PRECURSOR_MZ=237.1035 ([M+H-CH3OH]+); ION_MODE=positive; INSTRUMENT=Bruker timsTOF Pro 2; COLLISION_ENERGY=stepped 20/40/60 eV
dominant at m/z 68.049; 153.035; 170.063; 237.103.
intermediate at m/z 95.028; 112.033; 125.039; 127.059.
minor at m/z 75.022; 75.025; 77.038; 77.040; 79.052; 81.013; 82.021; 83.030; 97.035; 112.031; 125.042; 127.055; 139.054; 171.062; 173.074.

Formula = C13H17FN2O3
Smiles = COc1cccc(C(=O)NC2CNCC2OC)c1F
